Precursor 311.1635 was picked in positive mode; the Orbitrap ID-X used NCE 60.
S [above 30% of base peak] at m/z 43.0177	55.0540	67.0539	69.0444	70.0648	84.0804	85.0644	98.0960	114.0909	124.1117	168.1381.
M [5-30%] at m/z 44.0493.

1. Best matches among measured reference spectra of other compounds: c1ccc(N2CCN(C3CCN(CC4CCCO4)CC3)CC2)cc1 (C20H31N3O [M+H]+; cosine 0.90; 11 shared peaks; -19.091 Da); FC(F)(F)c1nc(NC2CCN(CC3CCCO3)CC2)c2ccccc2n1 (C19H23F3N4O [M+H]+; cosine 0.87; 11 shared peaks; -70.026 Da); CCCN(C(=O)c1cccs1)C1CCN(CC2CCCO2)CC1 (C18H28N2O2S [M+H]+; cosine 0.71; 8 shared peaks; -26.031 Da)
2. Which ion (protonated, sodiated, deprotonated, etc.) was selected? [M+H]+
3. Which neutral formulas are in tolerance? C15H23ClN4O (+0.6 ppm), C18H24F2S (-1.5 ppm), C15H22F4O2 (+2.0 ppm), C13H22N6OS (-4.4 ppm); 15 CHNOPSFCl formulas within 5 ppm
4. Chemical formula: C15H23ClN4O
5. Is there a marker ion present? 84.0804 = tetrahydropyridinium (piperidine type)
6. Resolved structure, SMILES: CN(c1ncc(Cl)cn1)C1CCN(CC2CCCO2)CC1
